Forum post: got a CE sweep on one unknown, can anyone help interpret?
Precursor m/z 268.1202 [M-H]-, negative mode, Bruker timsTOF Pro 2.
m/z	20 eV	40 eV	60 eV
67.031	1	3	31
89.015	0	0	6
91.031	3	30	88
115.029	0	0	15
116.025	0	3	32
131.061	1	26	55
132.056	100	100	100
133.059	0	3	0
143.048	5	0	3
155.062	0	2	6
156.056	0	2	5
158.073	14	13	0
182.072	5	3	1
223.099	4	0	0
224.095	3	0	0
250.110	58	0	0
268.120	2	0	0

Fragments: 250.110 C14H12N5-, 158.073 C9H8N3-, 132.056 C7H6N3-, 131.061 C8H7N2-, 116.025 C6H2N3-, 115.029 C7H3N2-, 91.031 C5H3N2-, 67.031 C3H3N2-
Formula: C14H15N5O
Smiles: Cc1nc(NC2CC(O)C2n2cccn2)ccc1C#N
